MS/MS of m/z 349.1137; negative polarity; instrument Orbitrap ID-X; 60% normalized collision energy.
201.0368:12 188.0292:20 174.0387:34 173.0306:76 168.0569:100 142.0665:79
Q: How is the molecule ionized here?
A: [M-H]-
Q: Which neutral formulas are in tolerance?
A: C14H13F3N8 (-1.6 ppm), C19H18N4OS (+2.4 ppm), C15H26O5S2 (-3.4 ppm), C11H22N6O3S2 (+4.3 ppm), C14H26Cl2F2O3 (-4.9 ppm); 45 CHNOPSFCl formulas within 5 ppm
Q: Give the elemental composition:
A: C19H18N4OS
Q: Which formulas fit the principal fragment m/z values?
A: 188.0292 C9H6N3S-; 174.0387 C10H8NS-; 142.0665 C10H8N-
